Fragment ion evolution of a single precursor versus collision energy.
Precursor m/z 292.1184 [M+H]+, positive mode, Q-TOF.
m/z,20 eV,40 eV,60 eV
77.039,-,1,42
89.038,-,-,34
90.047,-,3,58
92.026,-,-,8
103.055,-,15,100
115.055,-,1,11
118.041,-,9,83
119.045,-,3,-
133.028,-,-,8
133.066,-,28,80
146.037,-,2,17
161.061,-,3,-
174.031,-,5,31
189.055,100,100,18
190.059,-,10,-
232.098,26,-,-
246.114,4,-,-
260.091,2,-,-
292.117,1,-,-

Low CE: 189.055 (C11H9O3+) most intense. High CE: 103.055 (C8H7+) most intense.
1. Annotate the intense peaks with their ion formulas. 232.098 C13H14NO3+; 189.055 C11H9O3+; 174.031 C10H6O3+; 146.037 C9H6O2+; 133.066 C9H9O+; 118.041 C8H6O+; 115.055 C9H7+; 103.055 C8H7+
2. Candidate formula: C15H17NO5
3. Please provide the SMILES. COC(=O)C(C)NC(=O)c1oc2c(OC)cccc2c1C
4. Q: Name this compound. methyl (2S)-2-[(7-methoxy-3-methyl-1-benzofuran-2-yl)formamido]propanoate
